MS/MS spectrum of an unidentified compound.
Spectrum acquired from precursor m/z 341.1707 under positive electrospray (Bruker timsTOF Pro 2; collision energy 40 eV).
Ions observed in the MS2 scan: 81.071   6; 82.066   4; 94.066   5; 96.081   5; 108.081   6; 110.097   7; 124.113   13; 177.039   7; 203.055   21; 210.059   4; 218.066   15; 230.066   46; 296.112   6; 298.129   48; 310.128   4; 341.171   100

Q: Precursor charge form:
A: [M+H]+
Q: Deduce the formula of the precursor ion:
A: C15H20F3N6+
Q: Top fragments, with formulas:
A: 298.129 C13H15F3N5+; 230.066 C8H7F3N5+; 203.055 C7H6F3N4+
Q: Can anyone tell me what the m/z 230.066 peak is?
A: C8H7F3N5+
Q: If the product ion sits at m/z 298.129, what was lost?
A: C2H5N
Q: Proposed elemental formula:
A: C15H19F3N6
Q: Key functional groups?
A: tertiary amine, aniline nitrogen, piperidine, pyrrolidine, pyrimidine, trifluoromethyl
Q: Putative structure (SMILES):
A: Cc1cc(N2CC3CCN(C)CC3C2)n2nc(C(F)(F)F)nc2n1
